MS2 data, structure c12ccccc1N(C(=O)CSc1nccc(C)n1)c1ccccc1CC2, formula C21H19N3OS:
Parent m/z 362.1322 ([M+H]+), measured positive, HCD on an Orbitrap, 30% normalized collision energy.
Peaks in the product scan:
s, >30%: [139.0323 167.0274]
m, 5-30%: [127.0323]
